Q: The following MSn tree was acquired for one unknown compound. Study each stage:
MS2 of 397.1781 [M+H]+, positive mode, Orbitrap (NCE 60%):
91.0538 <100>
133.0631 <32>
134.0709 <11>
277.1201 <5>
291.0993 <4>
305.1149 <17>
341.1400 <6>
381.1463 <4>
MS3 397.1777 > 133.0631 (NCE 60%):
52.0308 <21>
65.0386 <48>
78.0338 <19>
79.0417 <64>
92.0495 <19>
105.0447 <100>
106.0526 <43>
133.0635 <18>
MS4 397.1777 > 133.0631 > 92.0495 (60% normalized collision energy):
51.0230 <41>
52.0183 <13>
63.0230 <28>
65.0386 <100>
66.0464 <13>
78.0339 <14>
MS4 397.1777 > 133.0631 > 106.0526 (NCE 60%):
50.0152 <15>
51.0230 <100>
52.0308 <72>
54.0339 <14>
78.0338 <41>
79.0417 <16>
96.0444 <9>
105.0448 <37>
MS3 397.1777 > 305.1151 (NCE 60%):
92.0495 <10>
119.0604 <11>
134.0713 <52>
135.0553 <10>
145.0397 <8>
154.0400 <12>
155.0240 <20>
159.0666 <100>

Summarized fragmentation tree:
C23H21N6O+ -(C16H14N3O)-> C7H7N3+ -(CHN2)-> C6H6N+
C23H21N6O+ -(C16H14N3O)-> C7H7N3+ -(CHN)-> C6H6N2+
C23H21N6O+ -(C7H8)-> C16H13N6O+
- From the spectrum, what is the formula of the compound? C23H20N6O
- Can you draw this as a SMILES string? COc1cccc2c(NCc3ccccc3)nc(-n3c(N)nc4ccccc43)nc12
